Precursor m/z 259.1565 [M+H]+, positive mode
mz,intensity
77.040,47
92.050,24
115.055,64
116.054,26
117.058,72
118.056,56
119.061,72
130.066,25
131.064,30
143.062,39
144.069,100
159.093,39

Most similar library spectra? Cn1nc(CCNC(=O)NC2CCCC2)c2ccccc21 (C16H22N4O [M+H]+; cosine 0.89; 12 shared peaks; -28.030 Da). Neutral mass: 258.1481. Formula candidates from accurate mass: C6H20ClFN8 (+3.4 ppm), C14H18N4O (+4.5 ppm), C9H18F4N4 (+9.5 ppm); 10 CHNOPSFCl formulas within 10 ppm. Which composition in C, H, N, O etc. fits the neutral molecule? C14H18N4O. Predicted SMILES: Cn1nc(CCNC(=O)NC2CC2)c2ccccc21. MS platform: Bruker timsTOF Pro 2. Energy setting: 60 eV.
